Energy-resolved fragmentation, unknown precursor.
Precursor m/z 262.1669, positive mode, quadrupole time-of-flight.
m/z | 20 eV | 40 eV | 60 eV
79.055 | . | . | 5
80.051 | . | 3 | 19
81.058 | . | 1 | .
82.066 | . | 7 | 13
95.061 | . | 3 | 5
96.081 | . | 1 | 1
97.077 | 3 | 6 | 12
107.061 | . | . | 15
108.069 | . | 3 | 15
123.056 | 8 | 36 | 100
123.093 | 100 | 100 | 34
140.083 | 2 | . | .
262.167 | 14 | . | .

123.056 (C6H7N2O+) becomes the base peak at high energy, while 123.093 (C7H11N2+) holds that role at low energy.
{"adduct": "[M+H]+", "fragments": "123.093 C7H11N2+; 123.056 C6H7N2O+; 108.069 C6H8N2+; 107.061 C6H7N2+; 97.077 C5H9N2+; 80.051 C5H6N+", "formula": "C13H19N5O", "smiles": "Cc1c(C(=O)NC(C)c2cnn(C)c2C)cnn1C", "name": "N-[1-(1,5-dimethyl-1H-pyrazol-4-yl)ethyl]-1,5-dimethyl-1H-pyrazole-4-carboxamide"}
